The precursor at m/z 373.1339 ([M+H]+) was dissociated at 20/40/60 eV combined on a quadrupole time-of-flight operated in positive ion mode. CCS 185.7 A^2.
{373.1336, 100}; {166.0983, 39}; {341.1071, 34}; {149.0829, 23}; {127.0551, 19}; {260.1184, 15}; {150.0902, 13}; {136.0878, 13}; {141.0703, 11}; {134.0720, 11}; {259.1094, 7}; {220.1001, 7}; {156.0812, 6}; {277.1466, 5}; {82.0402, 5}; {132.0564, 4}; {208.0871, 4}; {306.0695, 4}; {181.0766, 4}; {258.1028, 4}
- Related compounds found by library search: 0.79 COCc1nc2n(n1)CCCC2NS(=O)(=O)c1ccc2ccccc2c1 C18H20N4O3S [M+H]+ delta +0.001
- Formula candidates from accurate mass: C18H20N4O3S (+2.7 ppm), C17H22ClF5O (-3.5 ppm), C14H23ClF6O2 (-6.6 ppm), C19H21N2O4P (+7.3 ppm), C15H22ClFN6S (-8.9 ppm); 112 CHNOPSFCl formulas within 10 ppm
- Empirical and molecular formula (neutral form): C18H20N4O3S
- Identify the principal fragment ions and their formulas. 341.1071 C17H17N4O2S+; 166.0983 C8H12N3O+; 149.0829 C7H9N4+
- What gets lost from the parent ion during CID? CH4O (methanol) to 341.1071
- Which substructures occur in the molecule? methoxy, sulfonamide, benzene ring
- Predicted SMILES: COCc1nc2n(n1)CCCC2NS(=O)(=O)c1cccc2ccccc12
